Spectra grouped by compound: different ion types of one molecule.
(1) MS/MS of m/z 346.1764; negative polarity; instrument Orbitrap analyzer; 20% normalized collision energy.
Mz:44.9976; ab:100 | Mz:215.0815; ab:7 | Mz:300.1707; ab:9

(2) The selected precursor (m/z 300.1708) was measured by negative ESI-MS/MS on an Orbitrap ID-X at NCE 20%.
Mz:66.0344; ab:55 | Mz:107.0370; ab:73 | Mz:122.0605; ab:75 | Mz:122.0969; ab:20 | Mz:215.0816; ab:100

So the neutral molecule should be 301.1782 from 346.1764 as [M+HCOO]-, 301.1781 from 300.1708 as [M-H]-.
FORMULA: C17H23N3O2
FRAGMENTS: from the [M+HCOO]- precursor, 300.1707 C17H22N3O2-
SMILES: COc1ccc(NC(=O)NCC#CCN2CCCCC2)cc1
